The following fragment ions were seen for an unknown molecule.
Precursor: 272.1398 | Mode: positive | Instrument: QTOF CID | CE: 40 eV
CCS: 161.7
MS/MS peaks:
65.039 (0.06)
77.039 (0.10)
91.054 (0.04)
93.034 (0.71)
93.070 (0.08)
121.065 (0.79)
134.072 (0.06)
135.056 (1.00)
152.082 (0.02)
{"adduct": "[M+H-H2O]+", "formula": "C15H19N3O3", "rdbe": "8", "groups": "carboxylic acid; amide; pyrazole", "smiles": "O=C(NC1C2CCC(C2)C1C(=O)O)c1cc2n(n1)CCC2"}
